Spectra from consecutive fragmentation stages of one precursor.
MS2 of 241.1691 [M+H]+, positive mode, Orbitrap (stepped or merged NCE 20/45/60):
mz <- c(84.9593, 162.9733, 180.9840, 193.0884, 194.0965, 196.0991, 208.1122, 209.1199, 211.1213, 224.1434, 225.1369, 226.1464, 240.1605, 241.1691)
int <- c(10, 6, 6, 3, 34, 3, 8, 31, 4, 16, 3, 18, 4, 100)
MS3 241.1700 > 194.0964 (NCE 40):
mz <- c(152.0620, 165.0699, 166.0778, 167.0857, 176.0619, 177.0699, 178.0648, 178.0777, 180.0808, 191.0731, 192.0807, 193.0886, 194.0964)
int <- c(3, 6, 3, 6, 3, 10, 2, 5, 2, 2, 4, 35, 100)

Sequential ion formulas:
C16H21N2+ -(C2H9N)-> C14H12N+
{"formula": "C16H20N2", "smiles": "Cc1cc(-c2cc(C)c(N)c(C)c2)cc(C)c1N", "name": "3,3',5,5'-Tetramethylbenzidine"}
